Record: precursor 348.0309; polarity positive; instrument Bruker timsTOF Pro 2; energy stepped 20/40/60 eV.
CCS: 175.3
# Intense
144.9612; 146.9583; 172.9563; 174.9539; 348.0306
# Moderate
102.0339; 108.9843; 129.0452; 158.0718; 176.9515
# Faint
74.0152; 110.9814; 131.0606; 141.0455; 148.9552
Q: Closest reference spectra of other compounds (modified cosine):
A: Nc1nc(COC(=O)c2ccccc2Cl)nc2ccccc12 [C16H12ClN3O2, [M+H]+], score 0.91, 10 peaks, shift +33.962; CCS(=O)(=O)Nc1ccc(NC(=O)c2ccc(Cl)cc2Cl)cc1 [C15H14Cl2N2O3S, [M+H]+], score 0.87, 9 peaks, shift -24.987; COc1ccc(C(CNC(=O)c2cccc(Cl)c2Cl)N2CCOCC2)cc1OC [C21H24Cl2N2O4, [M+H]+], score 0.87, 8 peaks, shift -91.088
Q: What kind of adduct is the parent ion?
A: [M+H]+
Q: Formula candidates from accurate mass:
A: C9H11Cl2N9S (+0.3 ppm), C16H11Cl2N3O2 (+2.3 ppm), C7H14F4NO6PS (+6.0 ppm), C12H6F5N5S (-8.0 ppm), C10H13F3NO5PS (+9.2 ppm); 119 CHNOPSFCl formulas within 10 ppm
Q: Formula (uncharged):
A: C16H11Cl2N3O2
Q: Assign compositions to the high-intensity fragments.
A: 172.9563 C7H3Cl2O+; 158.0718 C9H8N3+; 144.9612 C6H3Cl2+
Q: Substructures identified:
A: ester, benzene ring, pyrimidine, aryl chloride
Q: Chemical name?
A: (4-aminoquinazolin-2-yl)methyl 2,3-dichlorobenzoate
Q: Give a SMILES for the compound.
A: C(=O)(OCc1nc(N)c2ccccc2n1)c1cccc(Cl)c1Cl
